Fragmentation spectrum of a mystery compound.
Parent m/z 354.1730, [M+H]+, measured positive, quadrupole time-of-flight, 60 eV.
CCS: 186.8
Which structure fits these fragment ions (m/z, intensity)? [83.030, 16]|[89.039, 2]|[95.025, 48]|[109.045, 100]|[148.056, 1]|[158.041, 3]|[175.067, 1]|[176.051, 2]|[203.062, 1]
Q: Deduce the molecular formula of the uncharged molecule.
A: C19H20FN5O
Q: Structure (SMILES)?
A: O=C(Nc1ccnn1Cc1ccccc1F)c1ccn(C2CCCC2)n1
